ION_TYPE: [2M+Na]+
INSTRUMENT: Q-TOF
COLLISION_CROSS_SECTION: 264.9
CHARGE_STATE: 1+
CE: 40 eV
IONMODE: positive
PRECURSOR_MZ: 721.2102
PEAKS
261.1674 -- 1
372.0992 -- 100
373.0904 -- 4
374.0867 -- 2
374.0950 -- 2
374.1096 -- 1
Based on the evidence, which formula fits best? C16H19N3O4S
Precursor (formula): C32H38N6NaO8S2+
